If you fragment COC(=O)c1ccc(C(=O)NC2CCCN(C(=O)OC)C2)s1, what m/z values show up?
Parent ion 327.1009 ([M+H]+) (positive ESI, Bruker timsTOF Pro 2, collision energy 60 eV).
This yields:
168.996 (100), 97.982 (18), 141.001 (17), 110.990 (12), 170.993 (6), 168.012 (6), 113.006 (4), 85.011 (3), 125.978 (3), 155.016 (3), 68.979 (2), 109.982 (2)
